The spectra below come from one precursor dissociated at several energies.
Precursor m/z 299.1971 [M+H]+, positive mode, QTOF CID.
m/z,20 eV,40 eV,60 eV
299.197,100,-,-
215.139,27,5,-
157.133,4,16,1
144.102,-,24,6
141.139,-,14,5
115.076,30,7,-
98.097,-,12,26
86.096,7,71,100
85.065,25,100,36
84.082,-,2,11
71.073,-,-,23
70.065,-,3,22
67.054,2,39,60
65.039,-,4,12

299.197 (C15H27N2O4+) is most intense at low collision energy but is overtaken by 86.096 (C5H12N+) at high collision energy.
Fragments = 215.139 C10H19N2O3+, 157.133 C8H17N2O+, 144.102 C7H14NO2+, 141.139 C8H17N2+, 115.076 C6H11O2+, 98.097 C6H12N+, 86.096 C5H12N+, 85.065 C5H9O+
Formula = C15H26N2O4
Smiles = CC1C(C)N(C(=O)COCC2CCCO2)C(C)C(=O)N1C
Name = 1,3,5,6-tetramethyl-4-{2-[(oxolan-2-yl)methoxy]acetyl}piperazin-2-one
